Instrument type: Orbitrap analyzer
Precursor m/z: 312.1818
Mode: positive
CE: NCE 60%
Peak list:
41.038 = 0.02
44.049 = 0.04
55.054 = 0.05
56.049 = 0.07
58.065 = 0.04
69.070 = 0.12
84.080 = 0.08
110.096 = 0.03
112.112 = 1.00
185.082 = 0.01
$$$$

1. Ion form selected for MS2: [M+H]+
2. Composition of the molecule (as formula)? C17H21N5O
3. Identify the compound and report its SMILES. Cc1nc(-c2nn(CCN3CCCCC3)c3ccccc23)no1
4. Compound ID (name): 3-(5-METHYL-1,2,4-OXADIAZOL-3-YL)-1-[2-(PIPERIDIN-1-YL)ETHYL]-1H-INDAZOLE
